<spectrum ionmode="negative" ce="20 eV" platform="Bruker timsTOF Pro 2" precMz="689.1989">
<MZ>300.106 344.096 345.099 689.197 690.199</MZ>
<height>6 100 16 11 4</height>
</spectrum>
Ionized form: [2M-H]-. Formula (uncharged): C18H19NO4S. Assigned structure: O=C(O)c1csc(C(=O)NCC2(CO)CCC2c2ccccc2)c1. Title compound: rac-5-({[(1R,2R)-1-(hydroxymethyl)-2-phenylcyclobutyl]methyl}carbamoyl)thiophene-3-carboxylic acid.
